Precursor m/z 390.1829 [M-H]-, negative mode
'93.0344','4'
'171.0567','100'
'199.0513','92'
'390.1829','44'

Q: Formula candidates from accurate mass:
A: C16H30F4NO3P (+0.6 ppm), C23H25N3O3 (+1.5 ppm), C18H25F4N3O2 (+4.8 ppm); 41 CHNOPSFCl formulas within 5 ppm
Q: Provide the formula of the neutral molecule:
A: C23H25N3O3
Q: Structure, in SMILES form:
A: O=C(CCc1nc2ccccc2c(=O)[nH]1)N1CCC(COc2ccccc2)CC1
Q: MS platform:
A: Orbitrap ID-X
Q: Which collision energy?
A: NCE 20/30/60 merged
